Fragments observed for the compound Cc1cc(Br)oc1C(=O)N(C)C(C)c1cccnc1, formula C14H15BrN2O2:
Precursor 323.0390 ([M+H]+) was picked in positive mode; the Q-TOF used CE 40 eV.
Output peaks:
80.0497 : 32
93.0576 : 12
106.0660 : 100
108.0814 : 57
121.0761 : 16
130.0660 : 15
130.9500 : 13
186.9394 : 52
199.9713 : 52
Collision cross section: 170.2
